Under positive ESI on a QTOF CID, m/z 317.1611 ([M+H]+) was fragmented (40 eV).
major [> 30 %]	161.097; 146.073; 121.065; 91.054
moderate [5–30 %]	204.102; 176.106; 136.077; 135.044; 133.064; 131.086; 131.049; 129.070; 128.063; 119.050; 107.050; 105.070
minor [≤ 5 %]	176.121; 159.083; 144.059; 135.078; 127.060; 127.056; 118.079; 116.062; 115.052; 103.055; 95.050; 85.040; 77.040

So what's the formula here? C16H20N4O3
Top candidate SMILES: COc1ccc(C2CCN(C(=O)NCc3nonc3C)C2)cc1
